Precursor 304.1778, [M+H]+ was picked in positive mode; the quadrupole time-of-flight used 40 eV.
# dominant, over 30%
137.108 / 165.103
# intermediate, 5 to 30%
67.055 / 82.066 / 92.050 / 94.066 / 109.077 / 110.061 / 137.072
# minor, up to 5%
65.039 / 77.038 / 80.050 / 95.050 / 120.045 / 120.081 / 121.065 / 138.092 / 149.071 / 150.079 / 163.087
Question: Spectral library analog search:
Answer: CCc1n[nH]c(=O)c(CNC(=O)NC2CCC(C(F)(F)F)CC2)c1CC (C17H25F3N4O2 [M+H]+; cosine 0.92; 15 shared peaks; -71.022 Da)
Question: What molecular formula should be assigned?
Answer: C15H21N5O2
Question: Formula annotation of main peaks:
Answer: 165.103 C9H13N2O+; 137.108 C8H13N2+; 137.072 C7H9N2O+; 109.077 C6H9N2+; 94.066 C6H8N+; 92.050 C6H6N+; 82.066 C5H8N+; 67.055 C5H7+
Question: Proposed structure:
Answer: [nH]1nc(CC)c(CC)c(CNC(=O)C2CCC3(C2)N=N3)c1=O
